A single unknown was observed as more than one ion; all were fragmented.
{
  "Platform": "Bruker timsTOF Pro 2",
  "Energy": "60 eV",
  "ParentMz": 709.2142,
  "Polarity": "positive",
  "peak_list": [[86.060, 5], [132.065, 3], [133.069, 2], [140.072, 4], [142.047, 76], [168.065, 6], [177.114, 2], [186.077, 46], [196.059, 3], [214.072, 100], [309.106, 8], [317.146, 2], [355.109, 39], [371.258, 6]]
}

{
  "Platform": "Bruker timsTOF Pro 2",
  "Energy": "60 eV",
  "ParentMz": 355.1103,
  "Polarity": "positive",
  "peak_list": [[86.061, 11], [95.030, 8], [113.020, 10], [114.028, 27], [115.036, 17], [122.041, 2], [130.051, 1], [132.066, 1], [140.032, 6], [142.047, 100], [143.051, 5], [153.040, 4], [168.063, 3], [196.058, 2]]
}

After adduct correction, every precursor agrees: 354.1035 from 709.2142 as [2M+H]+, 354.1030 from 355.1103 as [M+H]+.
What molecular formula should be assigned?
C16H16F2N2O5
Exercise: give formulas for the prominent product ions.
from the [2M+H]+ precursor, 214.072 C9H12NO5+; 186.077 C8H12NO4+; 168.065 C8H10NO3+; 86.060 C4H8NO+
Output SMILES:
O=C(O)C1CN(C(=O)C2CC(=O)N(c3cc(F)cc(F)c3)C2)CCO1
Name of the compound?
4-[1-(3,5-difluorophenyl)-5-oxopyrrolidine-3-carbonyl]morpholine-2-carboxylic acid
